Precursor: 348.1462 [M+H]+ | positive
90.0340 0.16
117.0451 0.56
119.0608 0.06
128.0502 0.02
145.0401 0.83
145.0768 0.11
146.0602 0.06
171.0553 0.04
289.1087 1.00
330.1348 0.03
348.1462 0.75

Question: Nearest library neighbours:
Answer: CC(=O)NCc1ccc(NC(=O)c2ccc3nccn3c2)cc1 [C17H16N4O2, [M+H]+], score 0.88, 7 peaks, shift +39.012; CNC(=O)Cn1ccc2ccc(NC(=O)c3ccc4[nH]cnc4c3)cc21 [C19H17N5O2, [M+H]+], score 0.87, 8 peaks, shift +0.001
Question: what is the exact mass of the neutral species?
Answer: 347.1382
Question: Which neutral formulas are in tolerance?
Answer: C14H20F3N5S (-0.7 ppm), C19H17N5O2 (+2.0 ppm), C11H22ClN9S (-5.2 ppm), C13H21F4NO5 (+9.6 ppm); 64 CHNOPSFCl formulas within 10 ppm
Question: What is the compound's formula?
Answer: C19H17N5O2
Question: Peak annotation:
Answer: 330.1348 C19H16N5O+, 289.1087 C17H13N4O+, 171.0553 C10H7N2O+, 145.0768 C9H9N2+, 145.0401 C8H5N2O+, 119.0608 C7H7N2+, 117.0451 C7H5N2+
Question: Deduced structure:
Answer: CNC(=O)Cn1ccc2ccc(NC(=O)c3cccc4[nH]ncc34)cc21
Question: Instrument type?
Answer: Bruker timsTOF Pro 2
Question: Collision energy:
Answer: stepped 20/40/60 eV
Question: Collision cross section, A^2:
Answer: 184.6
